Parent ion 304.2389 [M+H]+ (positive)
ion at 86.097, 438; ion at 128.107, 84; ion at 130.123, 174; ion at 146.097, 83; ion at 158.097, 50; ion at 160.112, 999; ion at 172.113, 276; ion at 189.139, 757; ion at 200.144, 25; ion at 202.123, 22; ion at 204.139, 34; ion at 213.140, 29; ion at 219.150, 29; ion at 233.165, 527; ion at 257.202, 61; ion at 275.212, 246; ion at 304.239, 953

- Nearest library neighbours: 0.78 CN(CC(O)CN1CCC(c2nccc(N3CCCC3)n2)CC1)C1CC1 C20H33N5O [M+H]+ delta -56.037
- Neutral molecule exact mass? 303.2311
- Top-ranked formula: C18H29N3O
- Assign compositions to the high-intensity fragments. 275.212 C17H27N2O+, 233.165 C14H21N2O+, 189.139 C12H17N2+, 172.113 C12H14N+, 160.112 C11H14N+, 130.123 C7H16NO+, 128.107 C7H14NO+, 86.097 C5H12N+
- Please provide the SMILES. CN(CC(O)CN1CC(CN)C(c2ccccc2)C1)C1CC1
- Instrument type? Bruker timsTOF Pro 2
- Energy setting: 20 eV
- CCS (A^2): 178.7
